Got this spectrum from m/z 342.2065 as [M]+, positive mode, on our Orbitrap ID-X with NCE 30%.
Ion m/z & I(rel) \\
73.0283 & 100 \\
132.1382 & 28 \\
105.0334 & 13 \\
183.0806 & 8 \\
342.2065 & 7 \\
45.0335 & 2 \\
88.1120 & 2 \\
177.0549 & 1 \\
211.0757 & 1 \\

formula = C21H28NO3+
fragments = 183.0806 C13H11O+; 132.1382 C7H18NO+; 105.0334 C7H5O+; 73.0283 C3H5O2+
class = Benzene and substituted derivatives / Diphenylmethanes
smiles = CC[N+](C)(CC)CCOC(=O)C(O)(c1ccccc1)c1ccccc1
name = Methylbenactyzium
